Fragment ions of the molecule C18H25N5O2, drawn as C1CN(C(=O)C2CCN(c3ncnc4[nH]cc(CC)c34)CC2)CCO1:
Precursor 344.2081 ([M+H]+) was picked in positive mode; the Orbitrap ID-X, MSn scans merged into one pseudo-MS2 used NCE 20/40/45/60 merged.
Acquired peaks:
{"peak_mz": [65.038, 82.065, 105.045, 119.060, 132.056, 133.063, 142.040, 146.071, 159.066, 160.074, 161.082, 175.098, 227.129, 229.145, 257.140, 344.207],
 "height": [5, 14, 5, 5, 5, 10, 7, 26, 23, 15, 4, 100, 31, 49, 29, 6]}
